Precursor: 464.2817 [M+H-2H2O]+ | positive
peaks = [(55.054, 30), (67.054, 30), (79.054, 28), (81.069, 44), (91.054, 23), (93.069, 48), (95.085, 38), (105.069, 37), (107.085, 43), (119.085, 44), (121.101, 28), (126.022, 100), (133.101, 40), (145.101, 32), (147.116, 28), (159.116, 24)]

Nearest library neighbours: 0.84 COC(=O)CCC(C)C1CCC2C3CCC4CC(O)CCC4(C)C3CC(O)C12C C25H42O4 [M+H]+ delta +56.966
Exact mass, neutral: 499.2968
Composition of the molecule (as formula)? C26H45NO6S
Classification: Bile acids, alcohols and derivatives
Where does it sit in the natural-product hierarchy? Terpenoids > Steroids > Cholane steroids
Translate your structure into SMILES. CC(CCC(=O)NCCS(=O)(=O)O)C1CCC2C3C(O)CC4CC(O)CCC4(C)C3CCC12C
Anyone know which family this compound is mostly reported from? Hominidae
Instrument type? Orbitrap ID-X
Collision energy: 60% (normalized)
